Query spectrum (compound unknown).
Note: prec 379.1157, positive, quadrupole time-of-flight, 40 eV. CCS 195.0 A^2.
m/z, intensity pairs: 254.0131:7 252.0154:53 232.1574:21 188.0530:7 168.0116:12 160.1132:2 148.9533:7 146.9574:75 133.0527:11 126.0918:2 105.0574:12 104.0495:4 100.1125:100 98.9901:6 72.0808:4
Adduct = [M+H]+
Formula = C18H22N2O3S2
Smiles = C=C(C)CN(CC)C(=O)Cc1ccc(NS(=O)(=O)c2cccs2)cc1
